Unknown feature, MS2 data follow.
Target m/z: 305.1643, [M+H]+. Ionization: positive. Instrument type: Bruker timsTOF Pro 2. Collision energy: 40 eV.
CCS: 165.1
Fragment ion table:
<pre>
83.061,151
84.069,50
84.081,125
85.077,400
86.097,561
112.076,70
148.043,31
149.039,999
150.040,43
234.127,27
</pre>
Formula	C12H24N4O3S
Groups	sulfonamide, urea, piperidine, piperazine
Smiles	C1CN(C(=O)NCC)CCN1S(=O)(=O)N1CCCCC1
